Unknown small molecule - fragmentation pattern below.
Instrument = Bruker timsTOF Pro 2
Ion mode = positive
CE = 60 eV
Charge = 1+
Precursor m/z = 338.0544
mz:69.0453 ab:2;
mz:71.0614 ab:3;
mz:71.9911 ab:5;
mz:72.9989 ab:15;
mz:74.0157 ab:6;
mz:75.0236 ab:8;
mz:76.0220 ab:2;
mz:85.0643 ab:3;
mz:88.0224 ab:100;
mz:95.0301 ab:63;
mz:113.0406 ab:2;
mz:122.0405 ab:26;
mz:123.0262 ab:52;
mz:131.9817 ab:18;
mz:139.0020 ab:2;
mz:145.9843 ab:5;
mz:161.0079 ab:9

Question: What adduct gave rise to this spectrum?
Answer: [M+H]+
Question: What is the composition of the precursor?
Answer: C13H13FN5OS2+
Question: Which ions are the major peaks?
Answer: 145.9843 C3H4N3S2+; 95.0301 C6H4F+
Question: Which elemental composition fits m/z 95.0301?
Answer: C6H4F+
Question: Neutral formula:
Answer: C13H12FN5OS2
Question: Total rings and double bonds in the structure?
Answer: 10
Question: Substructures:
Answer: aniline nitrogen; thioether; benzene ring; aryl fluoride
Question: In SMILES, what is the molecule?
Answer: CN(C)c1nnc(SCc2noc(-c3ccc(F)cc3)n2)s1
Question: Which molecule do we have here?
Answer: 5-({[5-(4-fluorophenyl)-1,2,4-oxadiazol-3-yl]methyl}sulfanyl)-N,N-dimethyl-1,3,4-thiadiazol-2-amine
